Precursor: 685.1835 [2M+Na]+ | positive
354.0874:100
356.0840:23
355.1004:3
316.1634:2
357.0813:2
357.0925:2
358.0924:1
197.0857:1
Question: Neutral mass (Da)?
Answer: 331.0975
Question: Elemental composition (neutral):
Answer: C18H18ClNO3
Question: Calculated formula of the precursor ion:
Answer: C36H36Cl2N2NaO6+
Question: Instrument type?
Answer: Bruker timsTOF Pro 2
Question: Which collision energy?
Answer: 60 eV
Question: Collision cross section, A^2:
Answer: 252.0
